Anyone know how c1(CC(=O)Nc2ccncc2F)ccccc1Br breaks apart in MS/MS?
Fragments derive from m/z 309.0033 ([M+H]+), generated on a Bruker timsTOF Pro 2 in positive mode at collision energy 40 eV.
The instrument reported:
96.025	2	C5H3FN+
113.051	100	C5H6FN2+
168.966	21
Ion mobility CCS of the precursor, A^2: 158.8
